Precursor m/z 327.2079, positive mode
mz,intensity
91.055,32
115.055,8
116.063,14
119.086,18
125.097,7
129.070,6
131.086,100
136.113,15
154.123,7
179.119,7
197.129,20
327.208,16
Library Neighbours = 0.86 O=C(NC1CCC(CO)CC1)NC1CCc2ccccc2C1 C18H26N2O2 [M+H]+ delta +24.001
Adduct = [M+H]+
Candidate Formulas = C14H28F2N2O4 (-3.3 ppm), C20H26N2O2 (+3.7 ppm), C17H30ClF3 (+5.5 ppm), C12H30N4O4S (+5.7 ppm), C17H30N2O2S (-6.7 ppm); 26 CHNOPSFCl formulas within 10 ppm
Formula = C20H26N2O2
Fragments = 197.129 C10H17N2O2+; 136.113 C9H14N+; 131.086 C10H11+; 125.097 C8H13O+; 119.086 C9H11+; 116.063 C9H8+; 115.055 C9H7+; 91.055 C7H7+
Diagnostic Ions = 91.055 = benzyl/tropylium
Groups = urea; benzene ring
Smiles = Cc1cccc2c1CCC2NC(=O)NCC12CC1COC21CCC1
Instrument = Bruker timsTOF Pro 2
Collision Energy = 20/40/60 eV combined
Ccs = 178.2
